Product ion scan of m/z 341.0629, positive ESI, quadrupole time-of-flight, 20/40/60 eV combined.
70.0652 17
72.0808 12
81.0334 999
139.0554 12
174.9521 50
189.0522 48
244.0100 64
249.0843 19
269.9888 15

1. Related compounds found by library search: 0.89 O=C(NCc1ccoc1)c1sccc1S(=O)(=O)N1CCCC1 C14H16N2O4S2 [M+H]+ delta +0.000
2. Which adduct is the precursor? [M+H]+
3. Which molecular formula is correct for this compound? C14H16N2O4S2
4. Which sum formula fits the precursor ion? C14H17N2O4S2+
5. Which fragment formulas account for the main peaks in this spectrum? 244.0100 C9H10NO3S2+, 174.9521 C5H3O3S2+, 81.0334 C5H5O+
6. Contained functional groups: amide, sulfonamide, pyrrolidine, furan, thiophene
7. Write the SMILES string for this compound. O=C(NCc1ccco1)c1sccc1S(=O)(=O)N1CCCC1
